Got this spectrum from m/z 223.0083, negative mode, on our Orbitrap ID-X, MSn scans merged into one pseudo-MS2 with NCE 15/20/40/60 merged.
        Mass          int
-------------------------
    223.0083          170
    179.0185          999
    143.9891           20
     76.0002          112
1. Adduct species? [M-H]-
2. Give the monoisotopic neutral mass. 224.0164
3. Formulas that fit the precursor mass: C11H4N4S (-0.4 ppm), C7H9FO5S (+0.5 ppm), C10H6ClFN2O (+1.4 ppm), C9H6FN2O2P (+2.2 ppm), C7H7ClF2N2O2 (-3.7 ppm); 9 CHNOPSFCl formulas within 5 ppm
4. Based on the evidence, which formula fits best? C7H7ClF2N2O2
5. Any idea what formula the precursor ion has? C7H6ClF2N2O2-
6. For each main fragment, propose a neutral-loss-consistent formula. 179.0185 C6H6ClF2N2-
7. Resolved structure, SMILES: Cc1c(Cl)c(C(F)F)nn1CC(=O)O
8. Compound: [4-chloro-3-(difluoromethyl)-5-methyl-1H-pyrazol-1-yl]acetic acid
